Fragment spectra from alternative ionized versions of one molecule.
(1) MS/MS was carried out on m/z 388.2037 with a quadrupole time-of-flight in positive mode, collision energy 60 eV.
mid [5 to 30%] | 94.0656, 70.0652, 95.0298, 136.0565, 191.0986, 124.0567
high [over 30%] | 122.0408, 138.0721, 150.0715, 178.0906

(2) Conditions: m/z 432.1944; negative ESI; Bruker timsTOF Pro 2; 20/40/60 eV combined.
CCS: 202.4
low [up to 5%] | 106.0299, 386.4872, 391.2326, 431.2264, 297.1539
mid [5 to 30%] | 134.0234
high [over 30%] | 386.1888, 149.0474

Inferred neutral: 387.1964 from 388.2037 as [M+H]+, 387.1962 from 432.1944 as [M+HCOO]-
Give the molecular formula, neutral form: C21H26FN3O3. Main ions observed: from the [M+H]+ precursor, 178.0906 C10H11FN2+; 150.0715 C9H9FN+; 138.0721 C8H9FN+; 122.0408 C7H5FN+; 94.0656 C6H8N+. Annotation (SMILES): CC(=O)Nc1ccc(OCC(O)CN2CCN(c3ccc(F)cc3)CC2)cc1.
